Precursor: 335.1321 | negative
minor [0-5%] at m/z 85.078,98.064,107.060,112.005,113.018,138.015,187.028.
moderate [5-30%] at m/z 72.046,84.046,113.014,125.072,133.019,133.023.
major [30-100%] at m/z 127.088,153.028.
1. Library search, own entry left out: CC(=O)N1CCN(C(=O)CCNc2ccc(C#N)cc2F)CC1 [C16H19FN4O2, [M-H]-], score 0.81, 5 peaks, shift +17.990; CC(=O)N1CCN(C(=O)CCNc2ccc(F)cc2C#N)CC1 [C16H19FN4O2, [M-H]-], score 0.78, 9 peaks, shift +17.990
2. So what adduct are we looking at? [M-H]-
3. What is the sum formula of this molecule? C16H18F2N4O2
4. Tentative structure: CC(=O)N1CCN(C(=O)CCNc2c(F)cc(C#N)cc2F)CC1
5. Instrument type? Bruker timsTOF Pro 2
6. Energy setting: 60 eV
7. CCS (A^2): 176.4
